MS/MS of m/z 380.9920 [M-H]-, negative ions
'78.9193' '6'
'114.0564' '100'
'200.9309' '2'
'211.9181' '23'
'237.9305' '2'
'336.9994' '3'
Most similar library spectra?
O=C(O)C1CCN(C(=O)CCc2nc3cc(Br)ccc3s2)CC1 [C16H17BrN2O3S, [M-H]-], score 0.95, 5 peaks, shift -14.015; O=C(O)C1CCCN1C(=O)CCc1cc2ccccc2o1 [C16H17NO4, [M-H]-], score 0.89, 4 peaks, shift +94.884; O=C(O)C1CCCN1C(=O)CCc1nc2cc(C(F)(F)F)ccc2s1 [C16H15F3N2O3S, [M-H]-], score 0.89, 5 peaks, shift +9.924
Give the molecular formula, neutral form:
C15H15BrN2O3S
Can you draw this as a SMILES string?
c12cc(Br)ccc1sc(CCC(=O)N1CCCC1C(=O)O)n2
MS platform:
Bruker timsTOF Pro 2
Energy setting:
40 eV
Collision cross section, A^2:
184.4
